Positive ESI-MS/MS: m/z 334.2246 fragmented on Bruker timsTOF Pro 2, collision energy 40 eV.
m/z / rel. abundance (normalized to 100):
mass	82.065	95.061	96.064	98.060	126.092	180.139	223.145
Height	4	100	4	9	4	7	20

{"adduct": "[M+H]+", "precursor_ion": "C17H28N5O2+", "formula": "C17H27N5O2", "rdbe": "7", "groups": "amide, urea, piperidine, pyrrolidine, pyrazole", "name": "N-[(1-methyl-1H-pyrazol-4-yl)methyl]-4-[2-oxo-2-(pyrrolidin-1-yl)ethyl]piperidine-1-carboxamide", "smiles": "Cn1cc(CNC(=O)N2CCC(CC(=O)N3CCCC3)CC2)cn1"}
